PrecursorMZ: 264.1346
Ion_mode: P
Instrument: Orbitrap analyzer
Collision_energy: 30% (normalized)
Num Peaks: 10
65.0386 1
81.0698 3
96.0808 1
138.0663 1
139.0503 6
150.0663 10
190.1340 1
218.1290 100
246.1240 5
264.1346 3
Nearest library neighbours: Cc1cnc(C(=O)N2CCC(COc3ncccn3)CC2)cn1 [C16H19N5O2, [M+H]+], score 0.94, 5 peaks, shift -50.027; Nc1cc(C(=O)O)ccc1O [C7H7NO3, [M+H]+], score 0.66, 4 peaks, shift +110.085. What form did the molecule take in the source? [M+H]+. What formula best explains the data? C13H17N3O3. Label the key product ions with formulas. 246.1240 C13H16N3O2+, 218.1290 C12H16N3O+, 150.0663 C7H8N3O+. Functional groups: carboxylic acid; amide; piperidine. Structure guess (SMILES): Cc1ccc(C(=O)N2CCCC(C)(C(=O)O)C2)nn1. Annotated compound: 3-methyl-1-(6-methylpyridazine-3-carbonyl)piperidine-3-carboxylic acid.
